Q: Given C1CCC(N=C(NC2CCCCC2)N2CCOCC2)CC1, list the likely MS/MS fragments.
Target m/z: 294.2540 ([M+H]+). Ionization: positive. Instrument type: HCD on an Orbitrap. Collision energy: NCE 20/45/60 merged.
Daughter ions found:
Intense (above 30% of base peak): 294.2539 [C17H32N3O+] | Moderate (5-30%): 43.0289 55.0540 [C4H7+] 83.0851 [C6H11+] 88.0753 [C4H10NO+] 113.0705 [C5H9N2O+] 125.1069 [C7H13N2+] 130.0971 [C5H12N3O+] | Faint (below 5%): 69.0444 212.1755 [C11H22N3O+]
